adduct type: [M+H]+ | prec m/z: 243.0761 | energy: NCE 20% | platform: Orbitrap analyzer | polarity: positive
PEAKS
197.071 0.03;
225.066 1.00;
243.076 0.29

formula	C13H10N2O3
fragments	225.066 C13H9N2O2+, 197.071 C12H9N2O+
smiles	c1ccc2c(-c3nn(C)cc3C(=O)O)coc2c1
